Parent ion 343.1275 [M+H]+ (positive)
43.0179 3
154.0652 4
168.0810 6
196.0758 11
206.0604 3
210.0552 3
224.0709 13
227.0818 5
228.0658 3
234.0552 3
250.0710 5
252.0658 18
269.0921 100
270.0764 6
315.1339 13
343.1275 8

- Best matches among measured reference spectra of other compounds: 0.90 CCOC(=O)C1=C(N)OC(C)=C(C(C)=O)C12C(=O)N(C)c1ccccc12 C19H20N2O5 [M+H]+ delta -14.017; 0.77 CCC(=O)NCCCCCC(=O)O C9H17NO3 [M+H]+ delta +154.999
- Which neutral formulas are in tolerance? C15H22ClF3O3 (-2.1 ppm), C10H19F5N2O5 (-3.5 ppm), C18H18N2O5 (-3.9 ppm), C14H28ClO3PS (+4.9 ppm); 39 CHNOPSFCl formulas within 5 ppm
- From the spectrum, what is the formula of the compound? C18H18N2O5
- Fragment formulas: 315.1339 C17H19N2O4+, 269.0921 C15H13N2O3+, 252.0658 C15H10NO3+, 224.0709 C14H10NO2+, 196.0758 C13H10NO+
- What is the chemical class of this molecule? Indoles and derivatives
- Canonical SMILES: CCOC(=O)C1=C(N)OC(C)=C(C(C)=O)C12C(=O)Nc1ccccc12
- MS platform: Orbitrap ID-X
- Energy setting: NCE 15/20/60 merged
